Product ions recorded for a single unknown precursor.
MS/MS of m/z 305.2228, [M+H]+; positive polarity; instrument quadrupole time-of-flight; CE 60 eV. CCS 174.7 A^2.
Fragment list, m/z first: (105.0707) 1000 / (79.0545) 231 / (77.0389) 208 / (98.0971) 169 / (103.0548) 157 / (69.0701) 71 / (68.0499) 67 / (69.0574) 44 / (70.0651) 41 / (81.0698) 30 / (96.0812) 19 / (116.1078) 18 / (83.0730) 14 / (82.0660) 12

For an [M+H]+ ion, the uncharged species has mass 305.2228 - 1.0073 = 304.2155 Da.
Neutral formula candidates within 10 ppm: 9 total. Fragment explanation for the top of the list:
C18H28N2O2 +1.5 ppm, 100%
C15H29FN2O3 -2.3 ppm, 79%
C11H25FN8O +6.5 ppm, 90%
Formula C18H28N2O2 matches the most product ion signal (+1.5 ppm, 6 rings plus double bonds).
Assigned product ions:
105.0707 C8H9+, loss of C10H20N2O2
103.0548 C8H7+, loss of C10H22N2O2
98.0971 C6H12N+, loss of C12H17NO2
79.0545 C6H7+, loss of C12H22N2O2
77.0389 C6H5+, loss of C12H24N2O2; phenyl
70.0651 C4H8N+, loss of C14H21NO2; pyrrolinium (proline/pyrrolidine immonium)
69.0701 C5H9+, loss of C13H20N2O2
69.0574 C4H7N+, loss of C14H22NO2
68.0499 C4H6N+, loss of C14H23NO2
It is 3-(1-hydroxyethyl)-N-[1-(4-methylphenyl)butan-2-yl]pyrrolidine-1-carboxamide, C18H28N2O2; SMILES string CCC(Cc1ccc(C)cc1)NC(=O)N1CCC(C(C)O)C1.
